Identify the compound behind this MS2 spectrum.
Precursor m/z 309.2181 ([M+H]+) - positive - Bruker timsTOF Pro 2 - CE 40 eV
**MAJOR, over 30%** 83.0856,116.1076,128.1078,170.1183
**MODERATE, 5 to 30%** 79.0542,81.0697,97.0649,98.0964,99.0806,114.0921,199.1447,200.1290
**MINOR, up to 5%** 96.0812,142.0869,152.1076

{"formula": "C17H28N2O3", "smiles": "O=C(C1CN(C(=O)C2CCCCC2)C1)N1CCC(CCO)C1"}
